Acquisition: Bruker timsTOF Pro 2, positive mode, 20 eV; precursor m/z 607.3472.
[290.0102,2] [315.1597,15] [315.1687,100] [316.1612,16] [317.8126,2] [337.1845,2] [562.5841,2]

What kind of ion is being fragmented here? [2M+Na]+
Composition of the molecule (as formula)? C16H24N2O3
Annotate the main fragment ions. 315.1687 C16H24N2NaO3+
Rings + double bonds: 6
